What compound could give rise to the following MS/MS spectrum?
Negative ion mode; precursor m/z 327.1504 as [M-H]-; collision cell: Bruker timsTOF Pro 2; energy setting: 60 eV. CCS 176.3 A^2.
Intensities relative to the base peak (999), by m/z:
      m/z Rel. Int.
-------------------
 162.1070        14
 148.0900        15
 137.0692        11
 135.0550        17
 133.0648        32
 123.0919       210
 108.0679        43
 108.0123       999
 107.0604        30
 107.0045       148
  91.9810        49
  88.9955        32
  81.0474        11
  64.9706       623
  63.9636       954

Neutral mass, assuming [M-H]-: 327.1504 + 1.0073 = 328.1577 Da.
Candidates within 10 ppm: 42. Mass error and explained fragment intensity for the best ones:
C11H25FN4O4S -1.2 ppm, 93%
C14H24N4O3S +2.3 ppm, 100%
C12H29N2O4PS -2.7 ppm, 93%
C13H29ClN2O3S -3.2 ppm, 90%
C11H28N4O3S2 -7.9 ppm, 91%
C14H24N4O3S explains the most fragment signal, so it is taken as the formula (+2.3 ppm, 5 rings plus double bonds).
Fragment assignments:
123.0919 C7H11N2-, loss of C7H12N2O3S
108.0123 C2H6NO2S-, loss of C12H17N3O
91.9810 CH2NO2S-, loss of C13H21N3O
64.9706 HO2S-, loss of C14H22N4O
63.9636 O2S-, loss of C14H23N4O
Fragment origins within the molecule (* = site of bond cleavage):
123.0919 *c1c(C)n[nH]c1C(C)C
108.0123 *S(=O)(=O)NCC
91.9810 *CNS(*)(=O)=O
Taken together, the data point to N-ethyl-1-[3-methyl-5-(propan-2-yl)-1H-pyrazole-4-carbonyl]pyrrolidine-3-sulfonamide (C14H24N4O3S; CCNS(=O)(=O)C1CCN(C(=O)c2c(C)n[nH]c2C(C)C)C1).
